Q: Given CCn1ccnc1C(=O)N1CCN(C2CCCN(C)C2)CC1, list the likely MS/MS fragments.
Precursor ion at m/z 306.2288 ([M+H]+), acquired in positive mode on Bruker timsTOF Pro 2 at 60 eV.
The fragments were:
70.0652:39 83.0730:2 96.0813:9 98.0968:100
CCS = 165.8
